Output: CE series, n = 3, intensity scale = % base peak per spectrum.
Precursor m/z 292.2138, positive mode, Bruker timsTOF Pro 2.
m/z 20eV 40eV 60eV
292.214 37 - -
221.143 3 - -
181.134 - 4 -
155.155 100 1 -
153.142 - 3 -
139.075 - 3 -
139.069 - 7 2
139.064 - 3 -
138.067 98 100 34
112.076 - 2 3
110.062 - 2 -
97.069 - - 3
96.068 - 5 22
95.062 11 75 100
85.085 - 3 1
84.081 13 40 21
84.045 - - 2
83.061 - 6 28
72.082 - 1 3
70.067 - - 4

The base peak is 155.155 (C9H19N2+) when the collision energy is low and 95.062 (C5H7N2+) when it is high.
How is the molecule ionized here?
[M+H]+
Product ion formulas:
155.155 C9H19N2+, 138.067 C6H8N3O+, 95.062 C5H7N2+, 84.081 C5H10N+, 83.061 C4H7N2+
State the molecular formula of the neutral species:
C15H25N5O
SMILES:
Cn1cncc1CNC(=O)N1CCCC(N2CCCC2)C1
